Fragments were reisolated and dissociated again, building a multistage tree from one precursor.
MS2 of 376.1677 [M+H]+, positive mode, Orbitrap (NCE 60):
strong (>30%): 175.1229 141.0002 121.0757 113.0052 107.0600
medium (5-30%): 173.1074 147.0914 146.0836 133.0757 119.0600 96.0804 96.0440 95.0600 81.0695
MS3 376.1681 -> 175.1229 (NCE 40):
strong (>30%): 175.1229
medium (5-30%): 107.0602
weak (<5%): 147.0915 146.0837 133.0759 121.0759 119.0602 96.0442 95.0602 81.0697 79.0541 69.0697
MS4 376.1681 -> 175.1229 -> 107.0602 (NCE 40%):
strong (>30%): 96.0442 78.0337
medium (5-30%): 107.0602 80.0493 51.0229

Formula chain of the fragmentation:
C19H26N3O3S+ -(C8H11NO3S)-> C11H15N2+ -(C5H8)-> C6H7N2+
{"formula": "C19H25N3O3S", "smiles": "c1cccnc1N1CCC(CNS(=O)(=O)c2ccccc2OCC)CC1"}
